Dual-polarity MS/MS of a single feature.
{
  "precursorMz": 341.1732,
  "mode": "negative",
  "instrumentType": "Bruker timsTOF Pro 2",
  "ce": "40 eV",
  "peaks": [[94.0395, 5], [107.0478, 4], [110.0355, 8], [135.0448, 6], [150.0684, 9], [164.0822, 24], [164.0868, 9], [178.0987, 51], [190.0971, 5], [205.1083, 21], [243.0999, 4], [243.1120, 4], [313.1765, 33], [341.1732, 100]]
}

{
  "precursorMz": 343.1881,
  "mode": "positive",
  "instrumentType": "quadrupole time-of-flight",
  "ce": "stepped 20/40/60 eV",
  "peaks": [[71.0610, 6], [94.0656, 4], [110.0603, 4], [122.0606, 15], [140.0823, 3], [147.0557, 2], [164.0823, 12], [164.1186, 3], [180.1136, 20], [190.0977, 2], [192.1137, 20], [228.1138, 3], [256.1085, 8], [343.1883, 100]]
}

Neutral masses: 342.1805 from 341.1732 as [M-H]-; 342.1808 from 343.1881 as [M+H]+.
{"formula": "C17H22N6O2", "fragments": "from the [M-H]- precursor, 313.1765 C16H21N6O-; 205.1083 C10H13N4O-; 178.0987 C9H12N3O-; 164.0822 C8H10N3O-; 150.0684 C7H8N3O-", "smiles": "N(C)(C)c1nc(O)cc(C2CCN(c3nccn(C4CC4)c3=O)C2)n1"}
